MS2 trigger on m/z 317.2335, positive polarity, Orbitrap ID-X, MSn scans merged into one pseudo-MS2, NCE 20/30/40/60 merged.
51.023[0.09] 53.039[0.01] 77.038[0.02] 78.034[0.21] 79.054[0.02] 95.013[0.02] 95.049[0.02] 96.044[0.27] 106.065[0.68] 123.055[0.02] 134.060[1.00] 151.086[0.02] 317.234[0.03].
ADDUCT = [M+H]+
CANDIDATE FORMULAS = C18H28N4O (-0.3 ppm), C13H28F4N4 (+3.8 ppm), C15H29FN4O2 (-3.9 ppm), C17H32O5 (+4.0 ppm), C11H25FN10 (+4.6 ppm); 7 CHNOPSFCl formulas within 5 ppm
FORMULA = C18H28N4O
SMILES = CCN1CCN(C2CCN(C(=O)CCc3ccccn3)C2)CC1
